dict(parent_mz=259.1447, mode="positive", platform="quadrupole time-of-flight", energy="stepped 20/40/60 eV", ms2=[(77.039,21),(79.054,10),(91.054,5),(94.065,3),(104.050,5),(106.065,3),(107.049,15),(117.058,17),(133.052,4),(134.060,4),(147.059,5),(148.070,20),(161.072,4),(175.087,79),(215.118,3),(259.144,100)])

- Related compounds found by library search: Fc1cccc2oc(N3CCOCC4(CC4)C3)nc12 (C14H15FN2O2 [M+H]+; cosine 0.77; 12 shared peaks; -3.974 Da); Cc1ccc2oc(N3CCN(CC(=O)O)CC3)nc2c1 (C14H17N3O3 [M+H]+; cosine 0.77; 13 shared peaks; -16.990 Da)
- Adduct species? [M+H]+
- Formulas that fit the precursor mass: C15H18N2O2 (+2.3 ppm), C13H23O3P (-4.1 ppm), C12H22ClF3 (+4.7 ppm), C10H18F4N2O (+7.4 ppm); 13 CHNOPSFCl formulas within 10 ppm
- What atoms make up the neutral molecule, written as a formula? C15H18N2O2
- Fragment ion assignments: 175.087 C10H11N2O+; 134.060 C8H8NO+; 133.052 C8H7NO+; 107.049 C7H7O+; 104.050 C7H6N+; 91.054 C7H7+; 79.054 C6H7+; 77.039 C6H5+
- Identify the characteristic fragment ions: 77.039 = phenyl
- Compute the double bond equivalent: 8
- Which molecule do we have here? 8-(7-methyl-1,3-benzoxazol-2-yl)-5-oxa-8-azaspiro[2.6]nonane
- Elucidated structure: Cc1cccc2nc(N3CCOCC4(CC4)C3)oc12
